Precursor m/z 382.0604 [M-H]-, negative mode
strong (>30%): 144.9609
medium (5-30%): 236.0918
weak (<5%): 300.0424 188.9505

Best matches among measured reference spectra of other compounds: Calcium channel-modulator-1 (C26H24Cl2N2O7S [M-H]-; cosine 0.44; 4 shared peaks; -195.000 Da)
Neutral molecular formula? C18H19Cl2NO4
Chemical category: Pyridines and derivatives / Hydropyridines
Does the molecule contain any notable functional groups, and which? ester; methoxy; benzene ring; aryl chloride
Give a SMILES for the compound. CCOC(=O)C1=C(C)NC(C)=C(C(=O)OC)C1c1cccc(Cl)c1Cl
Best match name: felodipine
MS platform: Orbitrap ID-X
Collision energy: NCE 20
